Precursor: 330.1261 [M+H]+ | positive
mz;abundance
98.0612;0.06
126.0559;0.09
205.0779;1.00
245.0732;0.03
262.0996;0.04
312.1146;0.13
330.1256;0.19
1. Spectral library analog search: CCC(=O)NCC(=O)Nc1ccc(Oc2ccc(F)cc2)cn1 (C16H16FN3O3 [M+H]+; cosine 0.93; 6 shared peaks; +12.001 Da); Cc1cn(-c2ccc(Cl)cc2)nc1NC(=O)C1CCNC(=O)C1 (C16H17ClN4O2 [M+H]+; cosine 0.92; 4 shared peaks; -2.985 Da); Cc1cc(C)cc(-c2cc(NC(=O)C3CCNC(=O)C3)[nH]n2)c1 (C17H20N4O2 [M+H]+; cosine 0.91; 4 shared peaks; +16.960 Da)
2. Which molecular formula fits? C17H16FN3O3
3. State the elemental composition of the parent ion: C17H17FN3O3+
4. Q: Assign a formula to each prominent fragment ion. 312.1146 C17H15FN3O2+; 262.0996 C13H13FN3O2+; 205.0779 C11H10FN2O+; 98.0612 C5H8NO+
5. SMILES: O=C(CNC(=O)C1CC1)Nc1ccc(Oc2ccc(F)cc2)cn1
6. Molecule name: 2-(cyclopropylformamido)-N-[5-(4-fluorophenoxy)pyridin-2-yl]acetamide
7. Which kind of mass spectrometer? Bruker timsTOF Pro 2
8. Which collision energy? 20 eV
9. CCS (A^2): 259.8
